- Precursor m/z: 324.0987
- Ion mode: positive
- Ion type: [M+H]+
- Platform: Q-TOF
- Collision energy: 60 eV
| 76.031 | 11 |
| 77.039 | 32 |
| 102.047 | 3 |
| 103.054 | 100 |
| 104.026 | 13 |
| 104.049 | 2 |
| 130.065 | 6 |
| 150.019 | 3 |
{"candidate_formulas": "C17H13N3O4 (+2.5 ppm), C8H20Cl2FN5O3 (-4.0 ppm), C12H14ClN7O2 (+5.2 ppm), C8H19ClFN3O7 (+5.8 ppm), C12H19F2N3OS2 (-7.2 ppm); 64 CHNOPSFCl formulas within 10 ppm", "formula": "C17H13N3O4", "fragments": "130.065 C9H8N+, 77.039 C6H5+, 76.031 C6H4+", "diagnostic_ions": "77.039 = phenyl", "smiles": "O=C(NCc1coc(-c2ccccc2)n1)c1cccc([N+](=O)[O-])c1"}
